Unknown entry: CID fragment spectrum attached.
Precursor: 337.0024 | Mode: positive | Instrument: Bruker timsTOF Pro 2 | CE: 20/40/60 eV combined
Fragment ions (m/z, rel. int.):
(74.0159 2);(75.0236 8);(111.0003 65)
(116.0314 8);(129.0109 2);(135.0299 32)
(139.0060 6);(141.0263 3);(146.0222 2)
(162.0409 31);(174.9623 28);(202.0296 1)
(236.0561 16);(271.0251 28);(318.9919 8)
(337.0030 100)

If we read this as [M+H]+, the neutral should be 337.0024 - 1.0073 = 335.9951 Da.
Elemental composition C12H8ClF3N2O2S (+1.2 ppm, RDBE 8), picked from 114 formulas within 10 ppm.
Interpretation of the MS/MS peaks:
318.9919 C12H7ClF3N2OS+, loss of water (H2O)
174.9623 C6H4ClO2S+, loss of C6H5F3N2
Rough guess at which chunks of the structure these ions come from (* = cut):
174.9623 *S(=O)(=O)c1ccc(Cl)cc1
The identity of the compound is O=S(=O)(Nc1cc(C(F)(F)F)ccn1)c1ccc(Cl)cc1, formula C12H8ClF3N2O2S.
